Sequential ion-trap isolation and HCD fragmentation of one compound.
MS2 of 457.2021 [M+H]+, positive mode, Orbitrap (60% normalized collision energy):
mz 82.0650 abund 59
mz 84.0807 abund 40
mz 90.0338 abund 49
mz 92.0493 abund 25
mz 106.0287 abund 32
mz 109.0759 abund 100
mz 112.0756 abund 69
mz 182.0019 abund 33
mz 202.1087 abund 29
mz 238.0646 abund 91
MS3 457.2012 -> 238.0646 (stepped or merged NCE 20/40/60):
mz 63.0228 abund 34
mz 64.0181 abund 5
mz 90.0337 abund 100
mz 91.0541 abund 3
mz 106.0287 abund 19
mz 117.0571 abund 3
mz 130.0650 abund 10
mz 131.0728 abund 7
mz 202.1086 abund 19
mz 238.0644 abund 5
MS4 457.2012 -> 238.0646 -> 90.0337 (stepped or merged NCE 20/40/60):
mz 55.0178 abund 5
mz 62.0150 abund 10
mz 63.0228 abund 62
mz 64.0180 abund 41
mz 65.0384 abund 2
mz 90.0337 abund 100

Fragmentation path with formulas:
C22H29N6O3S+ -(C12H17N3O)-> C10H12N3O2S+ -(C4H8N2O2S)-> C6H4N+
Molecular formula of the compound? C22H28N6O3S
Name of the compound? 1-{[1-(BUTAN-2-YL)-1H-1,2,3-BENZOTRIAZOL-5-YL]SULFONYL}-N-[(PYRIDIN-3-YL)METHYL]PIPERIDINE-4-CARBOXAMIDE
Propose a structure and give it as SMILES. C(=O)(NCc1cccnc1)C1CCN(S(=O)(=O)c2ccc3c(c2)nnn3C(C)CC)CC1
